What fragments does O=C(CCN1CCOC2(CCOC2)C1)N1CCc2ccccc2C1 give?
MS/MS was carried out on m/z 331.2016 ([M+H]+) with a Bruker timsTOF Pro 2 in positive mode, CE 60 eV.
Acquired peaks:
mz=126.0920 int=1.00 <C7H12NO+>
mz=156.1025 int=0.50 <C8H14NO2+>
mz=72.0817 int=0.16 <C4H10N+>
mz=86.0609 int=0.13 <C4H8NO+>
mz=142.0658 int=0.13 <C10H8N+>
mz=71.0736 int=0.08 <C4H9N+>
mz=70.0661 int=0.07 <C4H8N+>
mz=100.0764 int=0.07 <C5H10NO+>
mz=96.0812 int=0.06 <C6H10N+>
mz=111.0682 int=0.06 <C6H9NO+>
mz=98.0608 int=0.05 <C5H8NO+>
mz=160.0761 int=0.05 <C10H10NO+>
mz=112.0760 int=0.04 <C6H10NO+>
mz=115.0552 int=0.04 <C9H7+>
mz=98.0973 int=0.04 <C6H12N+>
mz=82.0658 int=0.03 <C5H8N+>
mz=138.0920 int=0.03 <C8H12NO+>
mz=128.0711 int=0.03 <C6H10NO2+>
mz=108.0817 int=0.03 <C7H10N+>
mz=117.0706 int=0.03 <C9H9+>
CCS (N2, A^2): 183.1
